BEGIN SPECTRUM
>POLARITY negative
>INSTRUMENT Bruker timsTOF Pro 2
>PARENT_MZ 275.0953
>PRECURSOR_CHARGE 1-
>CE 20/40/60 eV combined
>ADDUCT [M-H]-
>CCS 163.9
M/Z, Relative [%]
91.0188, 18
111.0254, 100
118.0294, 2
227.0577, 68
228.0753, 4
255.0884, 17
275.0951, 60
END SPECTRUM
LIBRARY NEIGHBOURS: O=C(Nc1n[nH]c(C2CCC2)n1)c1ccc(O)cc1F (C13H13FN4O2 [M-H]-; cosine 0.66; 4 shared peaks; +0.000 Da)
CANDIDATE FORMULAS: C13H13FN4O2 (+1.2 ppm), C8H16F4N4S (-2.2 ppm), C8H13F5N4O (+5.9 ppm), C12H17FO6 (+6.0 ppm), C16H20S2 (+7.0 ppm); 27 CHNOPSFCl formulas within 10 ppm
FORMULA: C13H13FN4O2
FRAGMENTS: 255.0884 C13H11N4O2-; 227.0577 C11H7N4O2-; 111.0254 C6H4FO-; 91.0188 C6H3O-
SMILES: O=C(Nc1nnc2n1CCCC2)c1c(O)cccc1F
